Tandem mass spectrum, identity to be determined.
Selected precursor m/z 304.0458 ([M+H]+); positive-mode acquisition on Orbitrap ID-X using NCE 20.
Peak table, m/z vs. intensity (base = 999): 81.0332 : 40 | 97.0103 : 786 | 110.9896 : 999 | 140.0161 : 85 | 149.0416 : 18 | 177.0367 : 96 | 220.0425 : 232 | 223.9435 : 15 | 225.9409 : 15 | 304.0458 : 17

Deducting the [M+H]+ adduct from the precursor gives 304.0458 - 1.0073 = 303.0385 Da.
Exam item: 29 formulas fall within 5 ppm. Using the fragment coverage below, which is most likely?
C15H13NO2S2 -0.8 ppm, 99%
C12H11F2NO4S +2.8 ppm, 99%
C8H16ClFN3O2PS +3.9 ppm, 100%
C8H10FN7OS2 +4.3 ppm, 99%
Candidate C15H13NO2S2 preferred (-0.8 ppm, RDBE 10); candidates such as C8H16ClFN3O2PS achieve the same coverage only with more heteroatom kinds.
MS2 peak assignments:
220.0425 C11H10NO2S+, loss of C4H4S
177.0367 C10H9OS+, loss of C5H5NOS
140.0161 C6H6NOS+, loss of C9H8OS
110.9896 C5H3OS+, loss of C10H11NOS
97.0103 C5H5S+, loss of C10H9NO2S
81.0332 C5H5O+, loss of C10H9NOS2
Suggested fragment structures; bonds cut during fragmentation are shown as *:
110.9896 *C(=O)c1ccsc1
97.0103 *Cc1cccs1
81.0332 *Cc1ccoc1
Final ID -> O=C(c1ccsc1)N(Cc1ccoc1)Cc1cccs1 | C15H13NO2S2
